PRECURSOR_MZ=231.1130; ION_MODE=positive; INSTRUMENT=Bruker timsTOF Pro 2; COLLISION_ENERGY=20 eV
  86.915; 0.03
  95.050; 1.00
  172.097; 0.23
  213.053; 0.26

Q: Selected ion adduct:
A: [M+H-H2O]+
Q: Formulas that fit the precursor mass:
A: C13H16N2O3 (+0.8 ppm), C8H17ClN6O (+4.2 ppm), C11H21O4P (-5.9 ppm), C8H16F4N2O2 (+6.0 ppm), C12H21ClO3 (-6.6 ppm); 10 CHNOPSFCl formulas within 10 ppm
Q: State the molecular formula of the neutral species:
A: C13H16N2O3
Q: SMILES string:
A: Cc1cccc(C(=O)NC2CCCC2C(=O)O)n1
